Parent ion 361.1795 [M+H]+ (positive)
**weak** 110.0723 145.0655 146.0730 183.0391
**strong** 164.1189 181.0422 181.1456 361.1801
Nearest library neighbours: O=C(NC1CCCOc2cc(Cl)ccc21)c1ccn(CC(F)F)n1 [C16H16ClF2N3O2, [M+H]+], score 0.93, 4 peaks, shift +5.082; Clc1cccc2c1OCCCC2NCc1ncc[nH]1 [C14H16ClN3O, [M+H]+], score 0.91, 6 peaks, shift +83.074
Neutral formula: C19H25ClN4O
Can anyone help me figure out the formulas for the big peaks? 181.1456 C9H17N4+, 181.0422 C10H10ClO+, 164.1189 C9H14N3+, 110.0723 C5H8N3+
Give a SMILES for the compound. Cc1cc(N2CCC(NC3CCCOc4c(Cl)cccc43)CC2)[nH]n1
Instrument: Bruker timsTOF Pro 2
Energy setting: 20 eV
CCS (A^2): 181.8
